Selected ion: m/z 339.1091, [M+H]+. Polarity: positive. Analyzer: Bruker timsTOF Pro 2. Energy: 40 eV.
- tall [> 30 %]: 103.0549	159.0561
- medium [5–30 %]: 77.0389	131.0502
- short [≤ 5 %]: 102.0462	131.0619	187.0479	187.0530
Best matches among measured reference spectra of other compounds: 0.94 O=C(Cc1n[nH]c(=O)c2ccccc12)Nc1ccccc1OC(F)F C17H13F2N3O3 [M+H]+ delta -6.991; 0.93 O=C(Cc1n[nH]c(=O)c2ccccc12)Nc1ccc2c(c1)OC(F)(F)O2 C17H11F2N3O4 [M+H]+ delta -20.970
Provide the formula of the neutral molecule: C17H14N4O4
Note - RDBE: 13
Proposed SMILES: c1cc(NC(=O)Cc2n[nH]c(=O)c3ccccc23)c(C)c([N+](=O)[O-])c1
